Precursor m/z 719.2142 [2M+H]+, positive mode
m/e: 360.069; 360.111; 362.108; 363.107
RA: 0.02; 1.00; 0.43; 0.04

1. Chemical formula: C18H18ClN3O3
2. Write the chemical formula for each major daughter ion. 360.111 C18H19ClN3O3+
3. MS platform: Bruker timsTOF Pro 2
4. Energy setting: stepped 20/40/60 eV
5. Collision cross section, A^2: 255.4
